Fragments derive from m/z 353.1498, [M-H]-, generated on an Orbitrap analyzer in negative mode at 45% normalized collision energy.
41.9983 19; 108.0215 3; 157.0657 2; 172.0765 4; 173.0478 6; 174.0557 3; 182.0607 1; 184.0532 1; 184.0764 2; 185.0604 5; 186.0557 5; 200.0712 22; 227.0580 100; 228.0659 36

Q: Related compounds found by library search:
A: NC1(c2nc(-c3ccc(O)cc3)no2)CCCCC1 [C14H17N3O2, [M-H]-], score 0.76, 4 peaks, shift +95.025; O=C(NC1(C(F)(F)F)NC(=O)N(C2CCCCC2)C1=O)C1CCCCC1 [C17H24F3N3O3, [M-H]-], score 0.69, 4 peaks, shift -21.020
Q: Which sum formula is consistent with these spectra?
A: C20H22N2O4
Q: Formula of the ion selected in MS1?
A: C20H21N2O4-
Q: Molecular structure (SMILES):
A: NC(=O)c1cccc(-c2cc(OC(=O)NC3CCCCC3)ccc2O)c1
